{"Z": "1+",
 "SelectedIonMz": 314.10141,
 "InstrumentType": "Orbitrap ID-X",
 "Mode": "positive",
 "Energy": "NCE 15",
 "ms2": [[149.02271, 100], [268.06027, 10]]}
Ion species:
[M+H]+
Best-fit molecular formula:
C17H15NO5
Any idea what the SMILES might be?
c1cc(C(=O)Nc2ccccc2C(=O)OCC)cc2c1OCO2
